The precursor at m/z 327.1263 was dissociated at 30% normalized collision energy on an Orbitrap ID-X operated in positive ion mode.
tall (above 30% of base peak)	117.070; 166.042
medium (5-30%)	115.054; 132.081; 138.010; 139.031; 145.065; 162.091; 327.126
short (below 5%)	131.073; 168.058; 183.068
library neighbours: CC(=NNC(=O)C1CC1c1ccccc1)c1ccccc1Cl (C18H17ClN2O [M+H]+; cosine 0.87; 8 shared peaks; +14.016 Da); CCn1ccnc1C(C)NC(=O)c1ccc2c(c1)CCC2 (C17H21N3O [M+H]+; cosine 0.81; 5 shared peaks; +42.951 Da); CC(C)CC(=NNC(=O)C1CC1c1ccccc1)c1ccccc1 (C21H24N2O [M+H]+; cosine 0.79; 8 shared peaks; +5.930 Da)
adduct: [M+H]+
candidate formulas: C19H19ClN2O (+1.3 ppm), C9H22N6O3S2 (-1.4 ppm), C10H23N4O4PS (+3.9 ppm), C9H20ClFN8S (-4.3 ppm); 28 CHNOPSFCl formulas within 5 ppm
formula: C19H19ClN2O
fragments: 166.042 C9H9ClN+; 162.091 C10H12NO+; 117.070 C9H9+
groups: amide, benzene ring, aryl chloride
smiles: CCC(=NNC(=O)C1CC1c1ccccc1)c1cccc(Cl)c1
